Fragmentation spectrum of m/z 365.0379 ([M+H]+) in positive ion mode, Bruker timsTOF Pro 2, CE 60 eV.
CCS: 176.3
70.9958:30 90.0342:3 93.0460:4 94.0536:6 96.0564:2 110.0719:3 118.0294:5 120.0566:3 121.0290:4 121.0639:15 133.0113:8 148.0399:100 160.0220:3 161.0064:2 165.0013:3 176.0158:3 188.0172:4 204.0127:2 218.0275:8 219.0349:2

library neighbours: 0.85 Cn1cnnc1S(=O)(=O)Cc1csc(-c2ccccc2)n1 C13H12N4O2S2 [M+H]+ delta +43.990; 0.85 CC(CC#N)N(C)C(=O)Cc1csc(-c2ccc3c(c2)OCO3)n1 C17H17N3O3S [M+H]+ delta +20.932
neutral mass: 364.0300
formula: C14H12N4O4S2
fragments: 218.0275 C11H8NO2S+, 188.0172 C10H6NOS+, 160.0220 C9H6NS+, 121.0290 C7H5O2+
smiles: Cn1ncnc1S(=O)(=O)Cc1csc(-c2ccc3c(c2)OCO3)n1
